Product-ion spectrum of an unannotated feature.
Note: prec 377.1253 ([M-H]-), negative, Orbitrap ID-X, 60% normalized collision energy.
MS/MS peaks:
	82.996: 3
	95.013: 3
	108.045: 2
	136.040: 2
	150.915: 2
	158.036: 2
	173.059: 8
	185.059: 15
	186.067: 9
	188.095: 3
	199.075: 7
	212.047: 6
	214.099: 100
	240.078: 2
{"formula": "C20H18N4O4", "rdbe": "14", "name": "3-(2H-1,3-BENZODIOXOL-5-YL)-1-{11-OXO-6H,7H,8H,9H,11H-PYRIDO[2,1-B]QUINAZOLIN-2-YL}UREA", "smiles": "c1cc(NC(=O)Nc2ccc3c(c2)OCO3)cc2c(=O)n3c(nc12)CCCC3"}
